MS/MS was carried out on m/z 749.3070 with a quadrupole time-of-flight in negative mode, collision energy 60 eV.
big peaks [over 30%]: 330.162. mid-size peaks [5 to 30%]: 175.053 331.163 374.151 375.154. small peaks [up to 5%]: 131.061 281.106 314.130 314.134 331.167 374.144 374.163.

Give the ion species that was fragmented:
[2M-H]-
Molecular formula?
C22H21N3O3
What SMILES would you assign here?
c12ccccn1c(=O)cc(COC(=O)c1cc3ccc(C(C)(C)C)cc3[nH]1)n2
